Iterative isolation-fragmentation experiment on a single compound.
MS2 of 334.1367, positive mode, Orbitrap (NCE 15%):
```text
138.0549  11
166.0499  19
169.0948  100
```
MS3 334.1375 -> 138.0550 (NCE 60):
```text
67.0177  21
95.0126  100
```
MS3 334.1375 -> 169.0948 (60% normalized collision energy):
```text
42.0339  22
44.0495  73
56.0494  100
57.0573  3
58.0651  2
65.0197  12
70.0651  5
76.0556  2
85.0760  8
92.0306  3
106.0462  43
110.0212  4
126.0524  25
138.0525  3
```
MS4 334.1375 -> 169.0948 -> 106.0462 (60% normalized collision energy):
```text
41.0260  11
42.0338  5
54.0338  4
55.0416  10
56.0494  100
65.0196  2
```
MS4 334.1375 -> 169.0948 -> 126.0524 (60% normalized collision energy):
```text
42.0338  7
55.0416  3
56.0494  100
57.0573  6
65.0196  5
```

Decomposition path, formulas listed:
C14H19F3N3O3+ -(C7H11F3N2O)-> C7H8NO2+
C14H19F3N3O3+ -(C8H7NO3)-> C6H12F3N2+ -(C2H6FN)-> C4H6F2N+
C14H19F3N3O3+ -(C8H7NO3)-> C6H12F3N2+ -(C2H5N)-> C4H7F3N+
- Adduct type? [M+H]+
- Proposed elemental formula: C14H18F3N3O3
- Structure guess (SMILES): CC(NC(=O)c1ccoc1)C(=O)N1CCN(CC(F)(F)F)CC1
